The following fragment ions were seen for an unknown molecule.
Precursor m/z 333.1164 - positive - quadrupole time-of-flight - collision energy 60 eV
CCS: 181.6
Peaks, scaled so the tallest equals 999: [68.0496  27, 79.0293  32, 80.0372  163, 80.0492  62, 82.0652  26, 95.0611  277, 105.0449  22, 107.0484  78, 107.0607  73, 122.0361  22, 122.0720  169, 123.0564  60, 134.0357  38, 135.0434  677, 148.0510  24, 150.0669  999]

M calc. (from [M+H]+): 333.1164 - 1.0073 = 332.1091 Da
Considering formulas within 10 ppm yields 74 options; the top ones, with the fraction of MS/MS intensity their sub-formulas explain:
C9H14F2N10S -0.1 ppm, 100%
C11H12N10O3 -0.8 ppm, 100%
C16H14F2N4O2 +1.9 ppm, 100%
C10H16N6O7 +3.2 ppm, 100%
The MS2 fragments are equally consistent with C16H14F2N4O2 and with C11H12N10O3; C16H14F2N4O2 is the formula (+1.9 ppm, RDBE 11).
Formulas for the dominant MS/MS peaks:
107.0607 C6H7N2+, loss of C10H8F2N2O2
80.0372 C4H4N2+, loss of C12H11F2N2O2
79.0293 C4H3N2+, loss of C12H12F2N2O2
Substructure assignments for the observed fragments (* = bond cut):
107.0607 *c1cnc(CC)nc1
80.0372 *c1cnc(*)nc1
79.0293 *c1cnc(*)nc1
The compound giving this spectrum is 2-(4,6-difluoro-2,3-dihydro-1H-indol-1-yl)-N-(2-ethylpyrimidin-5-yl)-2-oxoacetamide, C16H14F2N4O2, SMILES CCc1ncc(NC(=O)C(=O)N2CCc3c(F)cc(F)cc32)cn1.
